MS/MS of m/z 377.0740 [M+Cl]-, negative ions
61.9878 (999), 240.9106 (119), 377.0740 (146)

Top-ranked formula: C15H19FN2O4S. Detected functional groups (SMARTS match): amide; sulfone; benzene ring; aryl fluoride. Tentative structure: CC(=O)NCC(=O)N1CCC(c2ccccc2F)S(=O)(=O)CC1. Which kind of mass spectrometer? Orbitrap ID-X. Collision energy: NCE 15%.
